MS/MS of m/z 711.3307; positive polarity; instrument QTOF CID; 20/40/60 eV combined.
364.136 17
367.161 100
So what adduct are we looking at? [2M+Na]+. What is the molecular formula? C17H23F3N2O2. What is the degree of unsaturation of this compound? 6.
